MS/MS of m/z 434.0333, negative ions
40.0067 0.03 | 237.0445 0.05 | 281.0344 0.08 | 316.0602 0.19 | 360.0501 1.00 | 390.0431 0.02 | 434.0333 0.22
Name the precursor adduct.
[M-H]-
Candidate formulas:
C14H17N3O9S2 (-0.1 ppm), C17H14ClN5O5S (+0.4 ppm), C17H10N9O2PS (-2.3 ppm), C22H10FNO8 (+3.5 ppm), C8H19Cl2F3N7O2PS (+4.2 ppm); 160 CHNOPSFCl formulas within 5 ppm
Give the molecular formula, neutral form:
C17H14ClN5O5S
Canonical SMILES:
O=C(O)CCc1nc2c(=O)[nH]c(SCC(=O)Nc3cccc(Cl)c3)nc2[nH]c1=O
MS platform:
Orbitrap ID-X
Collision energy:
NCE 20
